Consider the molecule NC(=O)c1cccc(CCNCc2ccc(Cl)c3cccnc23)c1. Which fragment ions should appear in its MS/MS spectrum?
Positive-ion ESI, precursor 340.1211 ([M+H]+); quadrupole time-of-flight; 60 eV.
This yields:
176.027 51
150.011 2
141.058 100
140.050 6
114.046 5
CCS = 175.3
